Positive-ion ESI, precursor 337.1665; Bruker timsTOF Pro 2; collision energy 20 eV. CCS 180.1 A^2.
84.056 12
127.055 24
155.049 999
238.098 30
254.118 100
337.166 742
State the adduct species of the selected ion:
[M+H]+
Candidate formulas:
C12H20N10S (-0.3 ppm), C19H20N4O2 (+1.8 ppm), C19H25FO2S (+9.8 ppm); 44 CHNOPSFCl formulas within 10 ppm
Which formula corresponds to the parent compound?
C19H20N4O2
What's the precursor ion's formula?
C19H21N4O2+
Substructure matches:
amide, methoxy, benzene ring, pyrrolidine
Structure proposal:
COC1CC(c2nncn2C)N(C(=O)c2cccc3ccccc23)C1
